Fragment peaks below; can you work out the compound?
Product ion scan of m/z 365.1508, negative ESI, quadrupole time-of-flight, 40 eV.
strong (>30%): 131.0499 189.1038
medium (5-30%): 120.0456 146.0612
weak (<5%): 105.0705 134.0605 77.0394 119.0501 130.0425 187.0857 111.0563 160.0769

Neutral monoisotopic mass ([M-H]-): 365.1508 + 1.0073 = 366.1581 Da
Mass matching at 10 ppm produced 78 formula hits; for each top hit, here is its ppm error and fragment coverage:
C21H22N2O4 +0.3 ppm, 100%
C11H20F2N8O4 +1.4 ppm, 100%
C14H22N8O2S -1.5 ppm, 100%
C14H19F5N6 -2.9 ppm, 100%
C22H18N6 -3.3 ppm, 100%
Fragment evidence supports C21H22N2O4 and C22H18N6 equally; accepted formula C21H22N2O4 at +0.3 ppm with RDBE 12.
Key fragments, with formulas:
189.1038 C11H13N2O-, loss of C10H8O3
146.0612 C9H8NO-, loss of C12H13NO3
131.0499 C9H7O-, loss of C12H14N2O3
120.0456 C7H6NO-, loss of C14H15NO3
105.0705 C8H9-, loss of C13H12N2O4
Which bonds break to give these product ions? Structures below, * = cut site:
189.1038 *c1ccc(C(=O)N2CCN(*)CC2)cc1
146.0612 *N(*)C(=O)Cc1ccccc1C
131.0499 *C(=O)Cc1ccccc1C
105.0705 *Cc1ccccc1C
The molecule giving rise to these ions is Cc1ccccc1CC(=O)N1CCN(C(=O)c2ccc(C(=O)O)cc2)CC1 (C21H22N2O4).
